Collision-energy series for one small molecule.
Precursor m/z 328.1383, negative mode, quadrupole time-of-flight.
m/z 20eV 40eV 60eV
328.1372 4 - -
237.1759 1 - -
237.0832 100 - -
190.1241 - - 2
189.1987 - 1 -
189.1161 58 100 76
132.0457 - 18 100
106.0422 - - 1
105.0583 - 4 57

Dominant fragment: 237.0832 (C12H15NO2S-) at low energy, 132.0457 (C8H6NO-) at high energy.
So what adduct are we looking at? [M-H]-. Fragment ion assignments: 237.0832 C12H15NO2S-; 189.1161 C12H15NO-; 132.0457 C8H6NO-; 105.0583 C7H7N-. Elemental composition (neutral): C19H23NO2S. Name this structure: 2-methyl-N-[3-(phenylmethanesulfinylmethyl)phenyl]butanamide. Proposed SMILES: CCC(C)C(=O)Nc1cccc(CS(=O)Cc2ccccc2)c1.
